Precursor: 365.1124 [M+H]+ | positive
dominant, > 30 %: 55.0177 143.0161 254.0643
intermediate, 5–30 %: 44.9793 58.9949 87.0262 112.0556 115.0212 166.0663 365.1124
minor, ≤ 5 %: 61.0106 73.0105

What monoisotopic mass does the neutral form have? 364.1057. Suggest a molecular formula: C18H18F2N2O2S. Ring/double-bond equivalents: 10. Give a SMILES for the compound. O=C(CCSCCC(=O)Nc1cccc(F)c1)Nc1cccc(F)c1. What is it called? 3-{[3-(3-fluoroanilino)-3-oxopropyl]sulfanyl}-N-(3-fluorophenyl)propanamide. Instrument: Orbitrap ID-X, MSn scans merged into one pseudo-MS2. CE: merged NCE 15/20/40/60.
